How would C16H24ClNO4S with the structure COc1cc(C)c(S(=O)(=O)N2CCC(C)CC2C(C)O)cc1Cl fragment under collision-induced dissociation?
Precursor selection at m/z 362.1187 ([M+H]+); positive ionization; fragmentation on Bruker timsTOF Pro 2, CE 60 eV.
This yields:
# > 30 %
77.039	91.055	98.097	105.034	112.008	125.016	155.026
# 5–30 %
84.081	89.039	90.046	99.000	121.029	126.128	140.003	143.026	171.021
